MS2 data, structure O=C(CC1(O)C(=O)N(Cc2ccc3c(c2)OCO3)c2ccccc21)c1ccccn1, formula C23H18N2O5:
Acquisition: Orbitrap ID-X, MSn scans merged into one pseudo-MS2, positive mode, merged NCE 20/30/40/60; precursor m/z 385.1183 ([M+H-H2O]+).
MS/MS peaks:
51.0229 49
77.0384 33
79.0540 10
95.0490 14
105.0333 10
135.0438 100
240.0655 9
385.1180 34
